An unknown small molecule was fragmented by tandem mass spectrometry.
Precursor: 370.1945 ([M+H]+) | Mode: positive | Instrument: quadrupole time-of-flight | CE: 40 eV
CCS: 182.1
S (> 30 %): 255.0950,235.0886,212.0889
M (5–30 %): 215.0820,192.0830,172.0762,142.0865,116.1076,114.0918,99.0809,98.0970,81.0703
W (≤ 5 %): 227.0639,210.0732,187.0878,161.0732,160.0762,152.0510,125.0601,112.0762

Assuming [M+H]+, what neutral mass results? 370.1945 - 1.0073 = 369.1872 Da.
How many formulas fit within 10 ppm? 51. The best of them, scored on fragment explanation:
C19H29FNO3P +0.9 ppm, 80%
C18H25F2N3O3 +2.2 ppm, 99%
C22H28NO2P +3.9 ppm, 76%
C13H26ClF2N7O +4.6 ppm, 67%
C11H22F3N9O2 +6.4 ppm, 72%
Final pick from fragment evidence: C18H25F2N3O3, at +2.2 ppm, RDBE 7.
Reading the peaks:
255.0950 C12H13F2N2O2+, loss of C6H13NO
212.0889 C11H12F2NO+, loss of C7H14N2O2
172.0762 C11H10NO+, loss of C7H16F2N2O2
142.0865 C7H12NO2+, loss of C11H14F2N2O
116.1076 C6H14NO+, loss of C12H12F2N2O2
99.0809 C6H11O+, loss of C12H15F2N3O2
81.0703 C6H9+, loss of C12H17F2N3O3
Substructures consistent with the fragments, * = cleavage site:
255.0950 *C(=O)NC1CCN(c2ccccc2OC(F)F)C1
212.0889 *C1CCN(c2ccccc2OC(F)F)C1
142.0865 *C(=O)N1CCC(C)C1CO
116.1076 *N1CCC(C)C1CO
Conclusion: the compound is CC1CCN(C(=O)NC2CCN(c3ccccc3OC(F)F)C2)C1CO, formula C18H25F2N3O3.
